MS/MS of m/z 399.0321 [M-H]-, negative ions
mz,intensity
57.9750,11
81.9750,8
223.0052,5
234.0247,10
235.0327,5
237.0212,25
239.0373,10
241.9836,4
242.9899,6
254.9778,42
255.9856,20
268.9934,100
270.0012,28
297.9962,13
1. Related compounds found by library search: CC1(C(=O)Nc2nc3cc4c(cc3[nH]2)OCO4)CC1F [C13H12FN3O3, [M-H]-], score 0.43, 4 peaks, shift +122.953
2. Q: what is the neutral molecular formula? C18H13ClN4O3S
3. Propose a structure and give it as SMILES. c12nc(C)c(C(=O)OCC)c(-c3ccc(Cl)cc3)c1c1[nH]nnc(=O)c1s2
4. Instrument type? Orbitrap ID-X
5. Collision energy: NCE 60
